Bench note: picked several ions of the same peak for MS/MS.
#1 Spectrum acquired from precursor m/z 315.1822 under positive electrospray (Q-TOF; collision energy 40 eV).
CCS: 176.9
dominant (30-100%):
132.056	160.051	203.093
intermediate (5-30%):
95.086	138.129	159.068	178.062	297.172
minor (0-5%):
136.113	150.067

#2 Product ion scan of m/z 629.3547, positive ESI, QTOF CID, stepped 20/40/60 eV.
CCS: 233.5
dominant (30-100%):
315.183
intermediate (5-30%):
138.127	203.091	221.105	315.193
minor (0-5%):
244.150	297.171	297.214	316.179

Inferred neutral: 314.1749 from 315.1822 as [M+H]+; 314.1737 from 629.3547 as [2M+H]+
Formula	C17H22N4O2
Fragments	from the [2M+H]+ precursor, 315.183 C17H23N4O2+, 297.171 C17H21N4O+, 221.105 C10H13N4O2+, 203.091 C10H11N4O+, 138.127 C9H16N+
Smiles	Cn1cnc2c(C(=O)N3CCOC4(CCCCC4)C3)ccnc21
